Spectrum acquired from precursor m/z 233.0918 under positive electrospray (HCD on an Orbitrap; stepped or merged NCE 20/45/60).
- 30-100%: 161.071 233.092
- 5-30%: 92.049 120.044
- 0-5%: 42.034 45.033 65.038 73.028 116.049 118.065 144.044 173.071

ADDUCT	[M+H]+
FORMULA	C12H12N2O3
SMILES	Cc1nc2ccccc2c(=O)n1CCC(=O)O
NAME	3-(2-METHYL-4-OXO-4H-QUINAZOLIN-3-YL)-PROPIONIC ACID
